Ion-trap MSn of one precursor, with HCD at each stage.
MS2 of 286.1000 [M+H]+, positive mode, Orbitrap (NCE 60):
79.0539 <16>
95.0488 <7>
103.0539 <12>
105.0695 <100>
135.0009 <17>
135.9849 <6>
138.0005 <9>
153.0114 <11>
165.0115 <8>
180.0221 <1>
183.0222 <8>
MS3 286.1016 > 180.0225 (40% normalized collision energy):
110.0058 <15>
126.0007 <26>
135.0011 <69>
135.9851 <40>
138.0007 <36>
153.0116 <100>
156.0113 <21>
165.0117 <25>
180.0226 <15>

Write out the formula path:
C15H16N3OS+ -(C8H10)-> C7H6N3OS+
FORMULA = C15H15N3OS
SMILES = CC(NCc1nc(=O)c2sccc2[nH]1)c1ccccc1
